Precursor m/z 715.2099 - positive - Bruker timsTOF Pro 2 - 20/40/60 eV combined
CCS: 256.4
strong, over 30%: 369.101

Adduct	[2M+Na]+
Neutral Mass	346.1100
Formula	C16H18N4O3S
